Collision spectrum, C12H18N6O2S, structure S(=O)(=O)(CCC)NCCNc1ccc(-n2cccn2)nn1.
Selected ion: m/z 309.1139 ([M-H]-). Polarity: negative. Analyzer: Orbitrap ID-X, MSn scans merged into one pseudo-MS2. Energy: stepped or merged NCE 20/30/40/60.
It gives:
large (30-100%): 63.9623 [O2S-], 67.0300 [C3H3N2-], 78.9732 [HNO2S-], 79.9810 [H2NO2S-], 122.0278 [C3H8NO2S-], 160.0625 [C7H6N5-], 203.1046 [C9H11N6-], 309.1132 [C12H17N6O2S-]
medium (5-30%): 61.9705 [NOS-], 65.0144 [C3HN2-], 109.0519
small (0-5%): 50.0034 [C3N-], 64.0190 [C4H2N-], 119.0361, 159.0548 [C7H5N5-], 174.0782 [C8H8N5-], 186.0782 [C9H8N5-]
